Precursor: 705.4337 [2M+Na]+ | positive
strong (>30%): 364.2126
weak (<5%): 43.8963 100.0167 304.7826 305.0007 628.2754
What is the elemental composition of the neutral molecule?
C19H27N5O
Which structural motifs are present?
amide, pyrrolidine
Structure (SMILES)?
Cc1cc(C)c(C(=O)N2CC(c3nc(C(C)C)n[nH]3)C(C3CC3)C2)[nH]1
Which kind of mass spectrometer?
Bruker timsTOF Pro 2
CE:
20 eV
Collision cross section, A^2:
260.9
